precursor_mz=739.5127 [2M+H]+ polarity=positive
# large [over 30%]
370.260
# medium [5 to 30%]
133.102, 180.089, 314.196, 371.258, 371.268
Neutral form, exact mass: 369.2529. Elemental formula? C21H31N5O. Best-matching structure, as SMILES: CC(C)c1ccc(CN2CCN(C(=O)c3ncn(C(C)(C)C)n3)CC2)cc1. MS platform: Bruker timsTOF Pro 2. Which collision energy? 40 eV. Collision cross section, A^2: 291.7.
